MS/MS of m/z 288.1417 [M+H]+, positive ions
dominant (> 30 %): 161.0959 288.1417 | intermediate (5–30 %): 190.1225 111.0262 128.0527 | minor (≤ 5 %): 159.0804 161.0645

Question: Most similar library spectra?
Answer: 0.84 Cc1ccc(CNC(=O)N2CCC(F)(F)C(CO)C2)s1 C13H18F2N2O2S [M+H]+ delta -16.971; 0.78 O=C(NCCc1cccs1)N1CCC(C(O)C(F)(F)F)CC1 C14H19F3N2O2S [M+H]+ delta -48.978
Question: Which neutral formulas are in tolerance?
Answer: C11H20F3NO4 (-0.1 ppm), C17H21NOS (+0.1 ppm), C9H23ClFN5S (-0.9 ppm), C14H19F2NO3 (+3.9 ppm), C12H21F4NS (+4.7 ppm); 10 CHNOPSFCl formulas within 5 ppm
Question: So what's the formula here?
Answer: C17H21NOS
Question: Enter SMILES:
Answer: COc1cccc2c1CCC(NCCc1cccs1)C2
Question: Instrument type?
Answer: Orbitrap ID-X
Question: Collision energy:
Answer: 20% (normalized)
